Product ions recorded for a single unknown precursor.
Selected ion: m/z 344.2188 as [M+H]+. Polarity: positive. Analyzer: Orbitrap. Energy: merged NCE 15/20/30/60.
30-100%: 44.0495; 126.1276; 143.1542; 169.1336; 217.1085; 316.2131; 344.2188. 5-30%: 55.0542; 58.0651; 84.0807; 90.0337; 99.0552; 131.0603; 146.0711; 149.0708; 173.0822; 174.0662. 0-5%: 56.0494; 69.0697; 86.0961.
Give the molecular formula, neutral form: C17H25N7O
What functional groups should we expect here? tertiary amine, urea, benzene ring, piperidine
In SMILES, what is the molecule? Cc1nnnn1-c1cccc(NC(=O)NCCN2CCC(C)CC2)c1
